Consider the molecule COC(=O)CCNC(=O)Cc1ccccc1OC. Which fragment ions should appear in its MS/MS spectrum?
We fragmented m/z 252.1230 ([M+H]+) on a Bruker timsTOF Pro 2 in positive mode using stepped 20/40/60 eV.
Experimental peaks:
s [> 30 %] at m/z 91.055,121.066.
m [5–30 %] at m/z 93.071,104.071,150.092,220.098.
w [≤ 5 %] at m/z 149.060,178.087,252.124.
